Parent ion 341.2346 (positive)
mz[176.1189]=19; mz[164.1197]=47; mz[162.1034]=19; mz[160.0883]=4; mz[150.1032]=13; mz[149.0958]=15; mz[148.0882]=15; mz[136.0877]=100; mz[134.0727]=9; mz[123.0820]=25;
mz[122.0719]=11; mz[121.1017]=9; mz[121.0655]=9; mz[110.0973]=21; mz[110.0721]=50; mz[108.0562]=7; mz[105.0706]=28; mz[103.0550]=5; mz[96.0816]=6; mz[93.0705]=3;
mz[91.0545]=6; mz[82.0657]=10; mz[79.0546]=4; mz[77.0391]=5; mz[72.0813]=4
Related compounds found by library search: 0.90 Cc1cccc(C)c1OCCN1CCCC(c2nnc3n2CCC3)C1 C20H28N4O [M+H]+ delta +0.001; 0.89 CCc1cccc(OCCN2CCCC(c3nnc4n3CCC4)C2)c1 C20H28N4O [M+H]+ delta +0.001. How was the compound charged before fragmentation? [M+H]+. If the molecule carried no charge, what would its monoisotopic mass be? 340.2263. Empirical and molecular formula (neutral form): C20H28N4O. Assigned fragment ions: 164.1197 C9H14N3+; 136.0877 C7H10N3+; 123.0820 C8H11O+; 110.0721 C5H8N3+; 105.0706 C8H9+. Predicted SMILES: Cc1ccc(C)c(OCCN2CCCC(c3nnc4n3CCC4)C2)c1. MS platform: Bruker timsTOF Pro 2. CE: 60 eV. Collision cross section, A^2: 186.9.
